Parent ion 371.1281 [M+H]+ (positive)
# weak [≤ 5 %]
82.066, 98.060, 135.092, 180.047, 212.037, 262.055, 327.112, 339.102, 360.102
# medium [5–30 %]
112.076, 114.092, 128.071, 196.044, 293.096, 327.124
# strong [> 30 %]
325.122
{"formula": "C16H22N2O6S", "fragments": "325.122 C15H21N2O4S+, 128.071 C6H10NO2+, 112.076 C6H10NO+", "neutral_losses": "CH2O2 (formic acid (or H2O + CO)) to 325.122", "rdbe": "7", "groups": "carboxylic acid, amide, methoxy, sulfonamide, benzene ring, pyrrolidine", "smiles": "COCC1(C(=O)O)CCCN1S(=O)(=O)c1cc(NC(C)=O)ccc1C", "name": "1-(5-acetamido-2-methylbenzenesulfonyl)-2-(methoxymethyl)pyrrolidine-2-carboxylic acid", "instrument": "Bruker timsTOF Pro 2", "collision_energy": "20 eV", "ccs": "176.6"}
